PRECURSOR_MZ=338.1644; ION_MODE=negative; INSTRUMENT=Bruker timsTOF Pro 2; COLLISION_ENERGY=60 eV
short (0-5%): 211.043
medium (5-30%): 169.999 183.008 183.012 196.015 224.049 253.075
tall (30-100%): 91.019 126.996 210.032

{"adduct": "[M-H]-", "formula": "C17H26ClN3O2", "smiles": "CCN1CCN(CC(C)CNC(=O)c2ccc(Cl)cc2O)CC1"}
